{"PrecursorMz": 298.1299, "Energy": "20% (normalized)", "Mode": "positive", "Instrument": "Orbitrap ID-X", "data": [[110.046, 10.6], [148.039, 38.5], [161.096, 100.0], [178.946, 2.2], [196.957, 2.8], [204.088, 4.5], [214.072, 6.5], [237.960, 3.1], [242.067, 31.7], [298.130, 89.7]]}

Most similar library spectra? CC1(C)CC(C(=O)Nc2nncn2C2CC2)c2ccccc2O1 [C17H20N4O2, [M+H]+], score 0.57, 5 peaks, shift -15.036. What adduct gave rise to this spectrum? [M+H]+. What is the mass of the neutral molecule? 297.1226. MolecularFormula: C15H15N5O2. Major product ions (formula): 242.067 C11H8N5O2+, 214.072 C10H8N5O+, 204.088 C9H10N5O+, 161.096 C11H13O+, 110.046 C3H4N5+. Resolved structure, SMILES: CC1(C)CC(c2nc(-c3ncn[nH]3)no2)c2ccccc2O1.
